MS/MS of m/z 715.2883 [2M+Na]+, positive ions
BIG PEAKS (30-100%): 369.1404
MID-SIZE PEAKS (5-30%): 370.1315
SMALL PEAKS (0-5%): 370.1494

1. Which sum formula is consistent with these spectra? C16H21F3N2O3
2. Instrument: Bruker timsTOF Pro 2
3. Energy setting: 20 eV
4. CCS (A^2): 261.9
